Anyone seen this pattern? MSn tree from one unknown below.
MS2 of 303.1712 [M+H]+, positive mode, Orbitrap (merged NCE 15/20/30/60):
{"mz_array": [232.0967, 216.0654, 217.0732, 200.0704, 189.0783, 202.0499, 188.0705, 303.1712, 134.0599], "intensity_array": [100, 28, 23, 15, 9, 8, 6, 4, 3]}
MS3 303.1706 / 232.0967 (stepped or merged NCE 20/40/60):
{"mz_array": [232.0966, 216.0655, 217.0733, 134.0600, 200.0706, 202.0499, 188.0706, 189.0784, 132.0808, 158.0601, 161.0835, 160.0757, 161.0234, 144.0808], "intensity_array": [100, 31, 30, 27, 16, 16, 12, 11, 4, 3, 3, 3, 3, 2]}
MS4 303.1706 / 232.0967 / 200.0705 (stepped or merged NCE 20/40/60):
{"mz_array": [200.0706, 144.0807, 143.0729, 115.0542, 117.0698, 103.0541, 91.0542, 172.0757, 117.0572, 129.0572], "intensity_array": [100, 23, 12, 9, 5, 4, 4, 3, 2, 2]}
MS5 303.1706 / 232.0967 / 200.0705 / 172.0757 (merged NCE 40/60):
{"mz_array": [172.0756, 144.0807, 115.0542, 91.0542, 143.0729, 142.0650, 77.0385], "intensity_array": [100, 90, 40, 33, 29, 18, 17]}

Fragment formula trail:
C17H23N2O3+, minus C4H9N gives C13H14NO3+, minus CH4O gives C12H10NO2+, minus CO gives C11H10NO+
Q: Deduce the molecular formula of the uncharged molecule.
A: C17H22N2O3
Q: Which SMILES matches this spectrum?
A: COc1ccc(OC)c2c(=O)c(CN3CCCC3)c(C)[nH]c12
